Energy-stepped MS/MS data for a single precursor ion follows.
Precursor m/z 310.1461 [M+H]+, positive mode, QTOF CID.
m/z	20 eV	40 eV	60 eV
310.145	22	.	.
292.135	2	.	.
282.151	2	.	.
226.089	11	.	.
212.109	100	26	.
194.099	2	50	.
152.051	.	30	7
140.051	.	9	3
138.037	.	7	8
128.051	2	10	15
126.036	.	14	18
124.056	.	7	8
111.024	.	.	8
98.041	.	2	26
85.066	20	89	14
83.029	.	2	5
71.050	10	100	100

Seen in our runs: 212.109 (C11H15FNO2+) tops the low-energy scan, 71.050 (C4H7O+) tops the high-energy scan.
Q: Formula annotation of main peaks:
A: 226.089 C11H13FNO3+, 212.109 C11H15FNO2+, 194.099 C11H13FNO+, 152.051 C8H7FNO+, 128.051 C6H7FNO+, 126.036 C6H5FNO+, 98.041 C5H5FN+, 85.066 C5H9O+
Q: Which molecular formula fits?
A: C16H20FNO4
Q: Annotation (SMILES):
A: O=C(Nc1cc(F)ccc1OCC1CCCO1)C1CCCO1
Q: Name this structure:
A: N-{5-fluoro-2-[(oxolan-2-yl)methoxy]phenyl}oxolane-2-carboxamide
